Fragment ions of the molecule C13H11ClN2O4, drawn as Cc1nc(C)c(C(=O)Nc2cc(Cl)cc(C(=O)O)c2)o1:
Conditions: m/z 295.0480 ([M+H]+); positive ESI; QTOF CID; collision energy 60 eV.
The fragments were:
BIG PEAKS (over 30%): 68.0498 [C4H6N+],96.0447 [C5H6NO+],98.0605 [C5H8NO+],99.0001,123.9956 [C6H3ClN+],125.0161 [C7H6Cl+]
MID-SIZE PEAKS (5 to 30%): 75.0237 [C6H3+],89.0383,101.0387,102.0461,117.0574,126.0343,127.0435,128.0500,170.0015 [C7H5ClNO2+]
